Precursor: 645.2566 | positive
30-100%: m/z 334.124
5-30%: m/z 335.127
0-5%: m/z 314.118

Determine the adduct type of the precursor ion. [2M+Na]+
Based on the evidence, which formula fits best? C16H19F2NO3
Count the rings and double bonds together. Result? 7
Instrument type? Bruker timsTOF Pro 2
Which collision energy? 20/40/60 eV combined
Collision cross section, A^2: 248.7
